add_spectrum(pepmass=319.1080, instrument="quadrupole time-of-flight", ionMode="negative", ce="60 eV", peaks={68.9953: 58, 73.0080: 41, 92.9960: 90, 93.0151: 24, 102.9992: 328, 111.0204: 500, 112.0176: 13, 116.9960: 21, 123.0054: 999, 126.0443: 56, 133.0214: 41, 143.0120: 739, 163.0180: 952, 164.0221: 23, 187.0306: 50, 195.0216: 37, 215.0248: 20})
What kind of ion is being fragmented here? [M-H]-
From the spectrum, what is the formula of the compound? C14H16F4N2O2
Propose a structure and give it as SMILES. CCC(CC)(NC(=O)c1ccc(F)cc1C(F)(F)F)C(N)=O
